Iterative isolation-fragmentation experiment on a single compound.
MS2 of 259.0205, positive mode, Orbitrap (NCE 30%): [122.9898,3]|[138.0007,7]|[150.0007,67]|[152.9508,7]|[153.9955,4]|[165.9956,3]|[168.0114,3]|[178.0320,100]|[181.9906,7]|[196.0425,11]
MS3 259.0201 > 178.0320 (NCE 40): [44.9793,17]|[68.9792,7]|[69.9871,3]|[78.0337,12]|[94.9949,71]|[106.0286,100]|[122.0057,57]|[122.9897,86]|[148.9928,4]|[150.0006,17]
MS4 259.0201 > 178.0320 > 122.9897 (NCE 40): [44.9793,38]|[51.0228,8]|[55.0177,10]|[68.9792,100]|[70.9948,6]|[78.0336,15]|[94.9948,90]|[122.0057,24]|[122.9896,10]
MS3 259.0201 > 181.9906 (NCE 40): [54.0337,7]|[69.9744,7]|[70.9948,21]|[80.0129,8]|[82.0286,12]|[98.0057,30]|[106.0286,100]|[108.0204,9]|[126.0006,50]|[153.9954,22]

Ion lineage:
C9H11N2O3S2+ -(H3NO2S)-> C9H8NOS+ -(C3H5N)-> C6H3OS+
Q: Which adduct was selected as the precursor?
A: [M+H]+
Q: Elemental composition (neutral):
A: C9H10N2O3S2
Q: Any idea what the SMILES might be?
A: CCOc1ccc2nc(S(N)(=O)=O)sc2c1
Q: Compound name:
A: ethoxzolamide
